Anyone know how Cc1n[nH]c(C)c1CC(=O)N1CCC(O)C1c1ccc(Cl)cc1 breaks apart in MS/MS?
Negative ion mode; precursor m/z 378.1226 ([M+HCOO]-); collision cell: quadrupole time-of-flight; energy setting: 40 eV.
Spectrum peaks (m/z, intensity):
up to 5% | 130.029, 135.060, 314.109, 332.116
5 to 30% | 135.052, 138.012
over 30% | 276.091
